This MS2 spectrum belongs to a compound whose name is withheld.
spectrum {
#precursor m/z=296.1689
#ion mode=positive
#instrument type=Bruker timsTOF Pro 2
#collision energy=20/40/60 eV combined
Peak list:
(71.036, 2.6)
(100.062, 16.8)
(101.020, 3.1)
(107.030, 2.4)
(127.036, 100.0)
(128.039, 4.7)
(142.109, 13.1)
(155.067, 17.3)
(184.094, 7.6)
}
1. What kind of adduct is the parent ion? [M+H]+
2. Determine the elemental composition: C14H19F2N5
3. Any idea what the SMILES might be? CCC(NCc1nnnn1C(C)C)c1cc(F)ccc1F
4. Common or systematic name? [1-(2,5-difluorophenyl)propyl]({[1-(propan-2-yl)-1H-1,2,3,4-tetrazol-5-yl]methyl})amine
